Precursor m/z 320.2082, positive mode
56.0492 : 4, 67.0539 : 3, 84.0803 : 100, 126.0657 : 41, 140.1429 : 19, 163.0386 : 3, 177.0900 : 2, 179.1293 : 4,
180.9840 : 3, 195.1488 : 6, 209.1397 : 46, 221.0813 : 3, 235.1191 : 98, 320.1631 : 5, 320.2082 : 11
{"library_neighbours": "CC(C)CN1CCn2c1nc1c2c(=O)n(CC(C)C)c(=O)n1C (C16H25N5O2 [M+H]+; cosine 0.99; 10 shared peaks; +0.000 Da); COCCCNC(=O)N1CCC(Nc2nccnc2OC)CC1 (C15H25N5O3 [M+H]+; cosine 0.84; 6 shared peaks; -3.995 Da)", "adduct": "[M+H]+", "formula": "C16H25N5O2", "fragments": "235.1191 C11H15N4O2+, 209.1397 C10H17N4O+, 84.0803 C5H10N+", "diagnostic_ions": "84.0803 = tetrahydropyridinium (piperidine type)", "groups": "methoxy; urea; piperidine", "name": "N-CYCLOPENTYL-4-[(3-METHOXYPYRAZIN-2-YL)AMINO]PIPERIDINE-1-CARBOXAMIDE", "smiles": "COc1nccnc1NC1CCN(C(=O)NC2CCCC2)CC1", "instrument": "Orbitrap ID-X", "collision_energy": "NCE 30%"}
